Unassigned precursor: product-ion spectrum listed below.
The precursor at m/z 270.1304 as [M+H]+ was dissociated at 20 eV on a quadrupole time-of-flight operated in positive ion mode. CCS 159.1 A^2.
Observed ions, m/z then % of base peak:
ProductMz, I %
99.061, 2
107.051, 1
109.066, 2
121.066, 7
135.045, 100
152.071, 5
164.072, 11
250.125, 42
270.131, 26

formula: C14H17F2NO2
smiles: COc1cccc(C(=O)NCC2CCCC2(F)F)c1
